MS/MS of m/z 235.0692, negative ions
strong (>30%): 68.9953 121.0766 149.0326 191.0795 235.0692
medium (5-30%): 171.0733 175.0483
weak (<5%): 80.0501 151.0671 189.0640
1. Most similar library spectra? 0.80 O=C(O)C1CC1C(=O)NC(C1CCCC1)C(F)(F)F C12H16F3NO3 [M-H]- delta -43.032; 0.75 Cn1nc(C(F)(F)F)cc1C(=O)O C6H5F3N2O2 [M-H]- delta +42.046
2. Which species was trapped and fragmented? [M-H]-
3. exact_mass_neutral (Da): 236.0773
4. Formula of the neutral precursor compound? C9H11F3N2O2
5. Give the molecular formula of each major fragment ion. 191.0795 C8H10F3N2-, 149.0326 C5H4F3N2-, 68.9953 CF3-
6. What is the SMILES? Cc1cn(C(C)(C)C(=O)O)nc1C(F)(F)F
7. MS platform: Orbitrap ID-X
8. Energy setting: NCE 20
